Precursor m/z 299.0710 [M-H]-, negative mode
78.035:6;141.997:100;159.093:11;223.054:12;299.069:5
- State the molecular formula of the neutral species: C12H16N2O5S
- Deduce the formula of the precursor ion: C12H15N2O5S-
- Write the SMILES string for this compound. COCC1(C(=O)O)CCCN1S(=O)(=O)c1cccnc1
- What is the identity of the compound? 2-(methoxymethyl)-1-(pyridine-3-sulfonyl)pyrrolidine-2-carboxylic acid
- Instrument: Bruker timsTOF Pro 2
- Which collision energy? 20 eV
- CCS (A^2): 161.0
